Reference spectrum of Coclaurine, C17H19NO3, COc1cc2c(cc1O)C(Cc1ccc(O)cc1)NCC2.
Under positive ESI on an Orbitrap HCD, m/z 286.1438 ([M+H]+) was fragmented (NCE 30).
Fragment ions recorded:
Ion m/z, INTENSITY
107.049, 100
137.060, 11
143.049, 9
145.065, 12
151.075, 3
163.075, 4
175.075, 31
209.096, 11
237.091, 20
254.094, 2
269.117, 46
286.144, 12
